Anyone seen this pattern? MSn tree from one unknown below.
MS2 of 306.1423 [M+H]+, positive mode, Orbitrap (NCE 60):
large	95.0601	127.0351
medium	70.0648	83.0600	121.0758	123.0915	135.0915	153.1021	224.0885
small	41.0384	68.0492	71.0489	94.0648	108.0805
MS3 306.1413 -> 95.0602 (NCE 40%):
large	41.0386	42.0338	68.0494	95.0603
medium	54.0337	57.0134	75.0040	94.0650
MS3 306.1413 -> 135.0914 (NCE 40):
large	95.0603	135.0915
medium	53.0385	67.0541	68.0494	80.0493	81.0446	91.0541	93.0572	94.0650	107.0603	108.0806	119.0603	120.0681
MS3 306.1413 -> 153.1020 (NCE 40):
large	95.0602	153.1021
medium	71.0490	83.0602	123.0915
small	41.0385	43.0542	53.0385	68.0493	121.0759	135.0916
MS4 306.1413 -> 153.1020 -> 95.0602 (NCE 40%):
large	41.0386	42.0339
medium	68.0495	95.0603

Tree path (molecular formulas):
C16H18F2N3O+ -(C11H11F2NO)-> C5H7N2+
C16H18F2N3O+ -(C8H7F2NO)-> C8H11N2+
formula	C16H17F2N3O
smiles	Cc1cnn(CC2CN(C(=O)Cc3ccc(F)cc3F)C2)c1
